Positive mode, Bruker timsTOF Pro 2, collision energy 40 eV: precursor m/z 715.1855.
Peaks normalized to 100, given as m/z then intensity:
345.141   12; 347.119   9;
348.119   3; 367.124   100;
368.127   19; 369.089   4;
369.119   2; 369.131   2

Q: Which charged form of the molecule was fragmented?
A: [2M+Na]+
Q: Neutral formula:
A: C17H18N2O4S
